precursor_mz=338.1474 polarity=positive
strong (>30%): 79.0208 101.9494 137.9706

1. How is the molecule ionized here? [M+Na]+
2. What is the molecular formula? C17H21N3O3
3. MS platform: Orbitrap ID-X
4. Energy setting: NCE 60%
